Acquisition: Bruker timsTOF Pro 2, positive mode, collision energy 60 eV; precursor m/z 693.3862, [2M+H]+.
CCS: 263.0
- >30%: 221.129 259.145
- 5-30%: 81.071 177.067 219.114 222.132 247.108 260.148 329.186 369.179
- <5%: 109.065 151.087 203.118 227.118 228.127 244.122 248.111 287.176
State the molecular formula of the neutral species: C19H26N2O4. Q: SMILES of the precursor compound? CN1C(=O)C(C)(C)COc2ccc(NC(=O)CC3(O)CCCC3)cc21.
